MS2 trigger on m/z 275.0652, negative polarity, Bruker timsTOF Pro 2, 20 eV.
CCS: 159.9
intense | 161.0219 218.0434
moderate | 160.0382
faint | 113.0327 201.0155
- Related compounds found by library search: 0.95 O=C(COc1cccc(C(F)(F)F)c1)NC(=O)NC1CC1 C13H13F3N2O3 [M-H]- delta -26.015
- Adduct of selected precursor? [M-H]-
- What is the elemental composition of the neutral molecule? C11H11F3N2O3
- Annotated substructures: amide, imide, urea, benzene ring, trifluoromethyl
- Connectivity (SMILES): CNC(=O)NC(=O)COc1cccc(C(F)(F)F)c1
